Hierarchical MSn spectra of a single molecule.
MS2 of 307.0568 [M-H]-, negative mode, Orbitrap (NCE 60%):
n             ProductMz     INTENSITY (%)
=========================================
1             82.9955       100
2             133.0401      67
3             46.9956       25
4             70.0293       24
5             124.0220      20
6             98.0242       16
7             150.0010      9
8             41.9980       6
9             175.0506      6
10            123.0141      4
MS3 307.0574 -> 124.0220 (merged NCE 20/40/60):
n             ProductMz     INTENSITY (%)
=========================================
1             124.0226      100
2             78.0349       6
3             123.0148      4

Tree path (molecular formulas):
C14H15N2O2S2- -(C8H9NO2S)-> C6H6NS-
1. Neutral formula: C14H16N2O2S2
2. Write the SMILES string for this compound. CSc1ncccc1C(=O)NCC(C)(O)c1cccs1
